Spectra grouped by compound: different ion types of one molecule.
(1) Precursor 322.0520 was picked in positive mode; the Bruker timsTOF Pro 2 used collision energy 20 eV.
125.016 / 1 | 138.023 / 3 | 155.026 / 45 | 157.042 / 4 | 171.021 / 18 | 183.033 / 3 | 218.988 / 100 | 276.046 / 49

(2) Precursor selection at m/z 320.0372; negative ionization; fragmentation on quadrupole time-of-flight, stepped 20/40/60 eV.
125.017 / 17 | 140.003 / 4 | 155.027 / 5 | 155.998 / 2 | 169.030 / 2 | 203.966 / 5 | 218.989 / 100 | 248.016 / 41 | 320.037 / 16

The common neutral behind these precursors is 321.0447 from 322.0520 as [M+H]+, 321.0445 from 320.0372 as [M-H]-.
{"formula": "C12H16ClNO5S", "fragments": "from the [M-H]- precursor, 248.016 C9H11ClNO3S-; 218.989 C8H8ClO3S-; 155.027 C8H8ClO-; 125.017 C7H6Cl-", "smiles": "COc1cc(C)c(S(=O)(=O)N(C)C(C)C(=O)O)cc1Cl"}
